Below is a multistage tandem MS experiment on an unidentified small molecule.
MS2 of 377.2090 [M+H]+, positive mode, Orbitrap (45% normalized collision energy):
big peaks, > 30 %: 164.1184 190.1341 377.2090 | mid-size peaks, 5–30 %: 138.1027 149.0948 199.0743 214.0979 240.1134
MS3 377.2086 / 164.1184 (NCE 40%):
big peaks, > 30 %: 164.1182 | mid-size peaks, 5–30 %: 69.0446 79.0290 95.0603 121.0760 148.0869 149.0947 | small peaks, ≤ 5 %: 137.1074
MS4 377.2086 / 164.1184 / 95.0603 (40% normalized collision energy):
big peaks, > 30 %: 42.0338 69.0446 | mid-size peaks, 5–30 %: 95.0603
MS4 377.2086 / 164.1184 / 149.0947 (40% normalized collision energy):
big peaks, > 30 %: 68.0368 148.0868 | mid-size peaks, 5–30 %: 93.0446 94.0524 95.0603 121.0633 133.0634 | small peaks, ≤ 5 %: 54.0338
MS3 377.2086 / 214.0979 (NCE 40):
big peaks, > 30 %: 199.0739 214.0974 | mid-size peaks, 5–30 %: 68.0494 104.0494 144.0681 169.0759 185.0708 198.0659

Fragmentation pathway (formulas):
C21H25N6O+, minus C12H11N3O gives C9H14N3+, minus CH3 gives C8H11N3+
C21H25N6O+, minus C9H13N3 gives C12H12N3O+
Formula: C21H24N6O
Smiles: CC(C)c1nccc(N2CCN(c3cc(=O)[nH]nc3-c3ccccc3)CC2)n1
